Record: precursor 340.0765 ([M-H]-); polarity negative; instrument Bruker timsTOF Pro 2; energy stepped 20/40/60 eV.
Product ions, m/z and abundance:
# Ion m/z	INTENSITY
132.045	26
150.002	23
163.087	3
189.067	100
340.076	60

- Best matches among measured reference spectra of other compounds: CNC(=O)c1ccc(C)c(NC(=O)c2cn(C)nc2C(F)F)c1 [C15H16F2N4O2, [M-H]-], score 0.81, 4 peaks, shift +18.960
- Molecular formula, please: C17H15N3O3S
- Please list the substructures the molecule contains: amide, benzene ring, furan, thiazole
- Structure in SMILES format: CNC(=O)c1ccc(C)c(NC(=O)c2csc(-c3ccoc3)n2)c1
